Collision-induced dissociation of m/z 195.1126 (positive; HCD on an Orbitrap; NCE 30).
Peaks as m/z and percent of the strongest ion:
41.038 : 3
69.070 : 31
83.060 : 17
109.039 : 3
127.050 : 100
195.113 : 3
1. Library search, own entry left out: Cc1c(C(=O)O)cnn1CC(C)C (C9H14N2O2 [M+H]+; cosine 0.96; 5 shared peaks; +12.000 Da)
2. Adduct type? [M+H]+
3. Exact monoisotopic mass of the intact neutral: 194.1055
4. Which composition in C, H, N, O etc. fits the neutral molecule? C10H14N2O2
5. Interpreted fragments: 127.050 C5H7N2O2+, 83.060 C4H7N2+, 69.070 C5H9+
6. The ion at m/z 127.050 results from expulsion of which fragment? C5H8
7. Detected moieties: carboxylic acid; pyrazole
8. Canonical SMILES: n1cc(C(=O)O)c(C)n1C1CCCC1
